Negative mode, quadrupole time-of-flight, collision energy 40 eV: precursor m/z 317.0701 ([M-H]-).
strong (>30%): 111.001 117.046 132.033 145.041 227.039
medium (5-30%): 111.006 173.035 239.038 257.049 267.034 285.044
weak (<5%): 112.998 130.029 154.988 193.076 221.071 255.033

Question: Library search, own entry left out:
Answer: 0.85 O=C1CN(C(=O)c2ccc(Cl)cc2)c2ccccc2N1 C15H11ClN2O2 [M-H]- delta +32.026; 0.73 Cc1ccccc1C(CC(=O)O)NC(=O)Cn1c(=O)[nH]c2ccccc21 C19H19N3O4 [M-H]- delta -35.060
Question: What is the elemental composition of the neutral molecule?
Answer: C16H15ClN2O3
Question: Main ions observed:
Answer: 145.041 C8H5N2O-; 132.033 C7H4N2O-; 117.046 C7H5N2-
Question: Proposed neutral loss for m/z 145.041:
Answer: C8H9ClO2
Question: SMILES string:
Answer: N(CC(=O)OC)c1ccccc1NC(=O)c1ccc(Cl)cc1
Question: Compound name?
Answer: methyl 2-{[2-(4-chlorobenzamido)phenyl]amino}acetate
